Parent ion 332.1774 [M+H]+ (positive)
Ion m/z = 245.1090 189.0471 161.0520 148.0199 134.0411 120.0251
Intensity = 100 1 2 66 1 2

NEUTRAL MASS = 331.1696
FORMULA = C18H22FN3O2
PRECURSOR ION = C18H23FN3O2+
FRAGMENTS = 245.1090 C14H14FN2O+, 148.0199 C8H3FNO+
GROUPS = amide; tertiary amine; nitrile; benzene ring; piperidine; morpholine; aryl fluoride
SMILES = N#Cc1cc(C(=O)N2CCCCC2CN2CCOCC2)ccc1F
INSTRUMENT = Bruker timsTOF Pro 2
COLLISION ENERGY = 40 eV
CCS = 181.8
